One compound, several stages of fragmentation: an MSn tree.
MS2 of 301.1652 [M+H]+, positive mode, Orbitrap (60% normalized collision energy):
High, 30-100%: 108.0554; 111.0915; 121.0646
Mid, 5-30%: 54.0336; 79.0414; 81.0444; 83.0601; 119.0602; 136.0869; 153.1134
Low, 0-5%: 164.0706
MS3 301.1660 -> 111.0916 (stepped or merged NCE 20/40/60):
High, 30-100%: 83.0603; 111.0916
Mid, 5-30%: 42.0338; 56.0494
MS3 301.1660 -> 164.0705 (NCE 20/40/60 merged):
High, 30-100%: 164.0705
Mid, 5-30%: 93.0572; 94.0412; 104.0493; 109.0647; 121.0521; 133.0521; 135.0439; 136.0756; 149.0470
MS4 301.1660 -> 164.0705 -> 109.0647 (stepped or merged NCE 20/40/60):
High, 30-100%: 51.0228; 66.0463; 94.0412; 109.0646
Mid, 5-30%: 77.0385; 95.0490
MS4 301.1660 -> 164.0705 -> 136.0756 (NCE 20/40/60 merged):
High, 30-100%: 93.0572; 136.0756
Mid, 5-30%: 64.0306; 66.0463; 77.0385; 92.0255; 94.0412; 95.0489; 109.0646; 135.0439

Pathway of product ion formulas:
C16H21N4O2+ -(C10H10N2O2)-> C6H11N2+
C16H21N4O2+ -(C7H11N3)-> C9H10NO2+ -(C2HNO)-> C7H9O+
C16H21N4O2+ -(C7H11N3)-> C9H10NO2+ -(CO)-> C8H10NO+
Question: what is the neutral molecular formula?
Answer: C16H20N4O2
Question: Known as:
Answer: N'-[(1-ethyl-5-methyl-1H-pyrazol-4-yl)methylene]-2-(4-methoxyphenyl)acetohydrazide
Question: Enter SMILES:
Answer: CCn1ncc(C=NNC(=O)Cc2ccc(OC)cc2)c1C
